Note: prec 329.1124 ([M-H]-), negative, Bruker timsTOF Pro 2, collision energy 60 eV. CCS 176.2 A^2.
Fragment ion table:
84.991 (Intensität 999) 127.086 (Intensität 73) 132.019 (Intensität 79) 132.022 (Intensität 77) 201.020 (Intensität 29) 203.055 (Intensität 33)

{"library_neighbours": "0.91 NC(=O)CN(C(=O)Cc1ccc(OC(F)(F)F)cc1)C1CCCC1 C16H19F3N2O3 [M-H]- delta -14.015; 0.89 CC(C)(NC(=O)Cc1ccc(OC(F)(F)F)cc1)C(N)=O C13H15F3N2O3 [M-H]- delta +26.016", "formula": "C15H17F3N2O3", "name": "N-cyclopropyl-2-{N-methyl-2-[4-(trifluoromethoxy)phenyl]acetamido}acetamide", "smiles": "CN(CC(=O)NC1CC1)C(=O)Cc1ccc(OC(F)(F)F)cc1"}
